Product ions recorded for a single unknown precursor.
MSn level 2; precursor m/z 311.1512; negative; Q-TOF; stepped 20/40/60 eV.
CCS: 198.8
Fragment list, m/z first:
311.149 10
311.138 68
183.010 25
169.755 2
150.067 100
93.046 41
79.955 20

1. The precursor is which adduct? [M-H]-
2. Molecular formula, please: C17H20N4O2
3. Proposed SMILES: CNC(=O)C(Cc1c[nH]cn1)NC(=O)c1cccc(C2CC2)c1
